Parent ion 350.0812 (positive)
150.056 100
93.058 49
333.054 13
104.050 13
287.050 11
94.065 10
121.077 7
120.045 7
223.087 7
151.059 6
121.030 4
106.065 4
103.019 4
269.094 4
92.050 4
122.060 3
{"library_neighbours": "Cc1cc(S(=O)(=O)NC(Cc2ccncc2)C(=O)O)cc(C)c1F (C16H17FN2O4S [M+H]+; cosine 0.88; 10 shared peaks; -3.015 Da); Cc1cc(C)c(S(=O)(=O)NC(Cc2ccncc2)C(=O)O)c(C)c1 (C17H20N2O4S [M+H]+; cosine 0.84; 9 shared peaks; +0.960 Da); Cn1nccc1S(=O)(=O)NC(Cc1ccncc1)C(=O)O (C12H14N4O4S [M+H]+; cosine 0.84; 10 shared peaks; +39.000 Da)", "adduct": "[M+H]+", "candidate_formulas": "C23H11NO3 (+0.1 ppm), C15H15N3O5S (+2.0 ppm), C17H17Cl2N3O (-2.7 ppm), C11H15N3O10 (-5.2 ppm), C11H17FN5O3PS (-9.9 ppm); 100 CHNOPSFCl formulas within 10 ppm", "formula": "C15H15N3O5S", "fragments": "333.054 C15H13N2O5S+, 287.050 C14H11N2O3S+, 150.056 C8H8NO2+, 104.050 C7H6N+, 93.058 C6H7N+", "neutral_losses": "H3N (ammonia) to 333.054", "smiles": "c1cc(CC(NS(=O)(=O)c2ccc(C(N)=O)cc2)C(=O)O)ccn1", "name": "2-(4-carbamoylbenzenesulfonamido)-3-(pyridin-4-yl)propanoic acid", "instrument": "Bruker timsTOF Pro 2", "collision_energy": "40 eV", "ccs": "170.9"}
